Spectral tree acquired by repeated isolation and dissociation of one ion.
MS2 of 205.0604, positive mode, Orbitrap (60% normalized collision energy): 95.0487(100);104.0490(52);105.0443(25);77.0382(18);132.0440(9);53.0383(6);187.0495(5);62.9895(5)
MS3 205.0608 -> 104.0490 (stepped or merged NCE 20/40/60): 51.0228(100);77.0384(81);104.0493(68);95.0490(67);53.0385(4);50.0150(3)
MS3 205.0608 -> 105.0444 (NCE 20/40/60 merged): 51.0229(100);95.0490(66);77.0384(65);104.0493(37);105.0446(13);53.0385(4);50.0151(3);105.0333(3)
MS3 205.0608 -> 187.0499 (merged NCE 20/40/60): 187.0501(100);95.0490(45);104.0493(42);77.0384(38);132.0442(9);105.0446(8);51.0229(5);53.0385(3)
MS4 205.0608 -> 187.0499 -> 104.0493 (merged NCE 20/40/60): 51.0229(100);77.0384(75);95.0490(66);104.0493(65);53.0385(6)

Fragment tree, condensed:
C10H9N2O3+ -(H2O)-> C10H7N2O2+
ADDUCT: [M+H]+
FORMULA: C10H8N2O3
SMILES: O=C(O)c1nn(-c2ccccc2)cc1O
NAME: 4-hydroxy-1-phenyl-1H-pyrazole-3-carboxylic acid
